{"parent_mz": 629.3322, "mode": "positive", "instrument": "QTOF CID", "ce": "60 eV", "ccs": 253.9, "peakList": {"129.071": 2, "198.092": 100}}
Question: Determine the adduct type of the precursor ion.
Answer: [2M+H]+
Question: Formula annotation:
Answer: C18H22N2O3
Question: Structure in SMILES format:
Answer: CCN(CC(=O)OC)C(=O)c1ccc(-c2cccc(C)c2)n1C
